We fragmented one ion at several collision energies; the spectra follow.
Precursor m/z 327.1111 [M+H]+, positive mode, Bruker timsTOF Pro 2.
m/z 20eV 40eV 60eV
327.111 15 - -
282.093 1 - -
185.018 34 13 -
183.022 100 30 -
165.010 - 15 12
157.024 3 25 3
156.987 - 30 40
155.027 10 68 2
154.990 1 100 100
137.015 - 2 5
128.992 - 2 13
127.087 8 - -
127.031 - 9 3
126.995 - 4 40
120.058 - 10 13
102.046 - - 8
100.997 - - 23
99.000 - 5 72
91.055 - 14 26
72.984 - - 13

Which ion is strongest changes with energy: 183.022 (C9H8ClO2+) at the low end, 154.990 (C7H4ClO2+) at the high end.
Q: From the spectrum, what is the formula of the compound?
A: C15H19ClN2O4
Q: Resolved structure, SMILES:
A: CCOc1cc(Cl)ccc1C(=O)N1CCCC(O)(C(N)=O)C1
